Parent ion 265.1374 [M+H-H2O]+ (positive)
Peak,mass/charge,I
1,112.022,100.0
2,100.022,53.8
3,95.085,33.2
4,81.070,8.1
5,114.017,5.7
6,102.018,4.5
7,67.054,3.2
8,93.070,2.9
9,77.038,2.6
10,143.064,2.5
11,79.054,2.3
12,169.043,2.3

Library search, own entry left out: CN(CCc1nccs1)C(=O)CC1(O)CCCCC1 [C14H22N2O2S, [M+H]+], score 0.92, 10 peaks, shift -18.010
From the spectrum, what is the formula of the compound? C14H22N2O2S
Report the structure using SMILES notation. C(CN(C)C(=O)CC1CCCCC1O)c1nccs1
Instrument: Bruker timsTOF Pro 2
CE: 40 eV
CCS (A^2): 156.5
